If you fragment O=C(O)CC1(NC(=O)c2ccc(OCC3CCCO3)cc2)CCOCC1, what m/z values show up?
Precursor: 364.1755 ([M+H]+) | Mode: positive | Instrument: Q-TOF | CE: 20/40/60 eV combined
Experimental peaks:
{"mz": [205.087, 121.029, 85.065, 93.034, 364.176, 222.113, 67.055],
 "intensity": [100, 63, 16, 7, 3, 2, 2],
 "label": ["C12H13O3+", "C7H5O2+", "C5H9O+", "C6H5O+", "C19H26NO6+", "C12H16NO3+", "C5H7+"]}
